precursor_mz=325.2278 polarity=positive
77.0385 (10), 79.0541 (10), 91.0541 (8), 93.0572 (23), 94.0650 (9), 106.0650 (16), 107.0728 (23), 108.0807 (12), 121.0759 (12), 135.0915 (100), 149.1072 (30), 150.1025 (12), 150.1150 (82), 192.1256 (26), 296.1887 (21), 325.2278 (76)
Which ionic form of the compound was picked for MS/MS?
[M+H]+
From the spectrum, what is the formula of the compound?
C21H28N2O
Peak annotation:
296.1887 C19H24N2O+, 192.1256 C11H16N2O+, 150.1150 C9H14N2+, 149.1072 C9H13N2+, 108.0807 C7H10N+, 107.0728 C7H9N+, 106.0650 C7H8N+, 77.0385 C6H5+
Motif-indicating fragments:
91.0541 = benzyl/tropylium; 77.0385 = phenyl
Substructures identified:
amide, aniline nitrogen, benzene ring
Output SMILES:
CCN(CC)c1ccc(NC(=O)CCCc2ccccc2)c(C)c1
Title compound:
N-[4-(diethylamino)-2-methylphenyl]-4-phenylbutanamide
MS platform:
Orbitrap ID-X, MSn scans merged into one pseudo-MS2
Which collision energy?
NCE 20/40/45/60 merged
